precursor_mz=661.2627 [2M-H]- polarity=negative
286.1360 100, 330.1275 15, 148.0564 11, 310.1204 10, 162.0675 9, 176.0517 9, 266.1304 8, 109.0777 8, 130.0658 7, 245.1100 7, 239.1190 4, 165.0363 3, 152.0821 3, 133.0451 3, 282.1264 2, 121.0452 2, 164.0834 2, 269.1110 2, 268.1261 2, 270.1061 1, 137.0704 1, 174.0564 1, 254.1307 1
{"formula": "C17H18FN3O3", "fragments": "286.1360 C16H17FN3O-; 266.1304 C16H16N3O-; 176.0517 C10H7FNO-; 162.0675 C8H8N3O-; 148.0564 C9H7FN-; 130.0658 C9H8N-", "smiles": "Cc1nn(C)c(C)c1C(=O)N1CCc2c(F)ccc(C(=O)O)c2C1", "instrument": "Bruker timsTOF Pro 2", "collision_energy": "60 eV", "ccs": "245.5"}
